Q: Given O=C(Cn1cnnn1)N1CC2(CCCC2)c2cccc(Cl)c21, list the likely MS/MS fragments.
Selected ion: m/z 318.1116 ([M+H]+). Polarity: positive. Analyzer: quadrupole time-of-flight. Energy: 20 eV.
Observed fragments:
206.073 / 100 | 262.111 / 61 | 220.089 / 11 | 208.085 / 8 | 318.112 / 6 | 171.104 / 4 | 290.107 / 3
